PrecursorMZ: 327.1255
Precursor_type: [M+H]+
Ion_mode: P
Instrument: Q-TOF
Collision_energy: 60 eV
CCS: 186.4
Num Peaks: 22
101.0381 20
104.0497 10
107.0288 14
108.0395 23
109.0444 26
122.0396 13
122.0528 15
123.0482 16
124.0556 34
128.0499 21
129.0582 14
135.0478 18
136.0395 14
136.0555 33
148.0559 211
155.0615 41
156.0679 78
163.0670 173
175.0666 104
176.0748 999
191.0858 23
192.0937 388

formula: C17H15FN4O2
smiles: Cc1ccc(C(=O)NCc2ccc(-n3ccnc3)c(F)c2)c(=O)[nH]1
